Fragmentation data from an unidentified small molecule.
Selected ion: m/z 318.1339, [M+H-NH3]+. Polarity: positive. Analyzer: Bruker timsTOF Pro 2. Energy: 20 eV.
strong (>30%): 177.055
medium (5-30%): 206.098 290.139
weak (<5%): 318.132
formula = C17H22N2O5
smiles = COCC1(C(N)=O)CCCN1C(=O)c1ccc2c(c1)OCCCO2
